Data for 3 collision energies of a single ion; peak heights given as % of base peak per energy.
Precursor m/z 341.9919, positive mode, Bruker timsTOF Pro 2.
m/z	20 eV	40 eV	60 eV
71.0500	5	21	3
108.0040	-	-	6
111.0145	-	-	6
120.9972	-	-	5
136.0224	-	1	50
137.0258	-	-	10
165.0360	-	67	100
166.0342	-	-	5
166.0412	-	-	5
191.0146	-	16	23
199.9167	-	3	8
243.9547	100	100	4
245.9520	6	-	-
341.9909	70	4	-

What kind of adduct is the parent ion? [M+H]+. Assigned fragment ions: 243.9547 C7H7BrN3S+, 71.0500 C4H7O+. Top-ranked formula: C12H12BrN3O2S. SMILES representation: O=C(Nc1cc(-c2ccc(Br)s2)n[nH]1)C1CCCO1.
